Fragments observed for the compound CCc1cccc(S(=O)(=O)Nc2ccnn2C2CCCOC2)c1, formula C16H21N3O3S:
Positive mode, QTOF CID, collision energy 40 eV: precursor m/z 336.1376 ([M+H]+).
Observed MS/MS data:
252.0804 (30), 234.0705 (11), 186.1033 (100), 171.0487 (8), 159.0924 (21), 105.0703 (36), 96.0554 (12), 85.0649 (62), 83.0479 (83), 82.0401 (8), 79.0546 (6), 67.0544 (31)
